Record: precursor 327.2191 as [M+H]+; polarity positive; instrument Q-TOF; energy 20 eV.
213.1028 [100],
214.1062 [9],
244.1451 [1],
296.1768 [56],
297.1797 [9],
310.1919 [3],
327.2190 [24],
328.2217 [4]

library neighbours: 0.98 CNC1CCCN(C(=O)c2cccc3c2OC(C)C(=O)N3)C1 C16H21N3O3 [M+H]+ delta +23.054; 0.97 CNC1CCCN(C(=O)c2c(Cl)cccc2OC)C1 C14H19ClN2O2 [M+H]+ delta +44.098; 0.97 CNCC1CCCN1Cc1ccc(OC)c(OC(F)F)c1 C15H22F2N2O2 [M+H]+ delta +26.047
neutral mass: 326.2107
candidate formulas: C11H28ClFN8 (+2.7 ppm), C13H28F2N4O3 (-3.4 ppm), C19H26N4O (+3.6 ppm), C15H31FO6 (+4.2 ppm), C11H30N6O3S (+5.6 ppm); 18 CHNOPSFCl formulas within 10 ppm
formula: C19H26N4O
neutral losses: CH5N (methylamine) to 296.1768
rdbe: 9
smiles: Cc1cc(C(=O)N(C)C(CN)C2CC2)c(C)n1Cc1ccncc1
